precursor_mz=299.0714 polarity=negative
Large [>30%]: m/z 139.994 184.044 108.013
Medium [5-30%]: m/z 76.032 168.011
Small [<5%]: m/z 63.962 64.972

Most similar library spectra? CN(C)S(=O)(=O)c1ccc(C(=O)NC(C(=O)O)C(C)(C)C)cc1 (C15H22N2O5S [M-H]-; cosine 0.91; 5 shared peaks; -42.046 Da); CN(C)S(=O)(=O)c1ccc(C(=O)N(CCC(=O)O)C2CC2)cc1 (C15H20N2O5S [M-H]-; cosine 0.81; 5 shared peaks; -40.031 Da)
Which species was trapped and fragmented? [M-H]-
Formula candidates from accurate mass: C12H16N2O5S (+2.3 ppm), C15H13ClN4O (+3.0 ppm), C8H7F3N10 (-6.8 ppm), C12H19ClF2O2S (+8.1 ppm); 57 CHNOPSFCl formulas within 10 ppm
Chemical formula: C12H16N2O5S
Annotated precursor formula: C12H15N2O5S-
What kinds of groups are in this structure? carboxylic acid, amide, sulfonamide, benzene ring
Tentative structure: CC(NC(=O)c1ccc(S(=O)(=O)N(C)C)cc1)C(=O)O
Molecule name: 2-{[4-(dimethylsulfamoyl)phenyl]formamido}propanoic acid
MS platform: Bruker timsTOF Pro 2
CE: 40 eV
Collision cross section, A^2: 175.2
